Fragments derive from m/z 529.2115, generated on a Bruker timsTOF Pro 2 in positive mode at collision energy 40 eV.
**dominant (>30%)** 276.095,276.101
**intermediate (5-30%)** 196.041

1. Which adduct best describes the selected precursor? [2M+Na]+
2. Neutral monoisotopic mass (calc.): 253.1103
3. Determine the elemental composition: C16H15NO2
4. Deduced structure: O=C(OC1(C2CC2)CC1)c1nccc2ccccc12
